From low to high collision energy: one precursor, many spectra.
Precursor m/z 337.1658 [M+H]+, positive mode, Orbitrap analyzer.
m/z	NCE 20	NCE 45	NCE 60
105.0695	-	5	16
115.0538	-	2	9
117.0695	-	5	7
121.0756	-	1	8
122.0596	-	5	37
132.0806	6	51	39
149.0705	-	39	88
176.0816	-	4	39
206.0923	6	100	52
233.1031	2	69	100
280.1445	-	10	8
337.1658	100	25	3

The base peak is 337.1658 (C19H21N4O2+) when the collision energy is low and 233.1031 (C11H13N4O2+) when it is high.
Fragments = 233.1031 C11H13N4O2+; 206.0923 C10H12N3O2+; 176.0816 C9H10N3O+; 132.0806 C9H10N+; 105.0695 C8H9+
Formula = C19H20N4O2
Smiles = Cc1cnc2c(c1N1CCc3ccccc3C1)c(=O)n(C)c(=O)n2C
